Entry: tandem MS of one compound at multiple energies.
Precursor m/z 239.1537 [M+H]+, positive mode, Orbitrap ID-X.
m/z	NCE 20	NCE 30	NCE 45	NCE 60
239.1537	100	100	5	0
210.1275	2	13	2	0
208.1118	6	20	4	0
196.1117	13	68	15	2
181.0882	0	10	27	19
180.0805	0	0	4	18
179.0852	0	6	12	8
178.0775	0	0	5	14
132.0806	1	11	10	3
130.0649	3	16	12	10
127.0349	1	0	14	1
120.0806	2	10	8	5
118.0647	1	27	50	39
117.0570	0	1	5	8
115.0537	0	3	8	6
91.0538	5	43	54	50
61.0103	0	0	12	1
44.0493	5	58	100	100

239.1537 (C16H19N2+) dominates at low energy and 44.0493 (C2H6N+) at high energy.
Top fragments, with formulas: 210.1275 C15H16N+, 208.1118 C15H14N+, 196.1117 C14H14N+, 181.0882 C13H11N+, 180.0805 C13H10N+, 179.0852 C14H11+, 178.0775 C14H10+, 132.0806 C9H10N+. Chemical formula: C16H18N2. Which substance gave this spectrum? Nomifensine. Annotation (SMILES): c12cccc(N)c1CN(C)CC2c1ccccc1.
